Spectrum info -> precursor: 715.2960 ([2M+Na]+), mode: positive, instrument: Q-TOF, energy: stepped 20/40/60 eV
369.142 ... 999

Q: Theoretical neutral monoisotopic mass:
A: 346.1529
Q: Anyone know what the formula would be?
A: C18H22N2O5
